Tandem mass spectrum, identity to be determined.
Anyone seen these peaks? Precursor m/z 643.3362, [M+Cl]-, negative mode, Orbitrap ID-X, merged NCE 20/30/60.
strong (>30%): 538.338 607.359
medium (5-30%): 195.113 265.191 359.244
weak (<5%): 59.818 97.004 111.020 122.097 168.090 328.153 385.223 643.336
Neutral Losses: ClH (hydrogen chloride) to 607.359
Formula: C33H48N6O5
Rdbe: 13
Smiles: CCC(C)C(NC(=O)C(CC1CCCCC1)NC(=O)c1ccno1)C(=O)NCc1cccc(C(=O)N2CCC(CN)CC2)c1
